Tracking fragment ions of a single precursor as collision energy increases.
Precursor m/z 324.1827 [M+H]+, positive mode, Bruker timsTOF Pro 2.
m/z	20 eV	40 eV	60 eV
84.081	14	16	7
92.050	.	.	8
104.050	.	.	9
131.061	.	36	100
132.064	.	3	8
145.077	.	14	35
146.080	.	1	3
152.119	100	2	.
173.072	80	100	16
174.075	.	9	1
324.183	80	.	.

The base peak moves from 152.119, C8H14N3+, at the lowest energy to 131.061, C8H7N2+, at the highest.
Give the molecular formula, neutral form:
C18H21N5O
Title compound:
3-(1H-1,3-benzodiazol-2-yl)-1-[3-(1H-pyrazol-1-yl)piperidin-1-yl]propan-1-one
Tentative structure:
O=C(CCc1nc2ccccc2[nH]1)N1CCCC(n2cccn2)C1
